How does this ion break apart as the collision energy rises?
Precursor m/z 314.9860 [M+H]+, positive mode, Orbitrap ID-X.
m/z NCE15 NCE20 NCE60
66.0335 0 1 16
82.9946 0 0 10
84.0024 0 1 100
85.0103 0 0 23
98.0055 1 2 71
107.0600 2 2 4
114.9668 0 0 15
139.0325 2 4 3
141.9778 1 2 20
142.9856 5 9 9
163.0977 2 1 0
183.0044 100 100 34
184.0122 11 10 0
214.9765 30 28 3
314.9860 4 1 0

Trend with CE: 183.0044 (C7H7N2S2+) dominant early, 84.0024 (C4H4S+) dominant late.
What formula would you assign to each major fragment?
214.9765 C7H7N2S3+, 184.0122 C7H8N2S2+, 183.0044 C7H7N2S2+, 114.9668 C4H3S2+, 85.0103 C4H5S+, 84.0024 C4H4S+, 82.9946 C4H3S+
Best-fit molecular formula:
C10H10N4S4
Structure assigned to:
2-methyl-5-({4-[(5-methyl-1,3,4-thiadiazol-2-yl)sulfanyl]-2-butynyl}sulfanyl)-1,3,4-thiadiazole
Compound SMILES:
Cc1nnc(SCC#CCSc2nnc(C)s2)s1
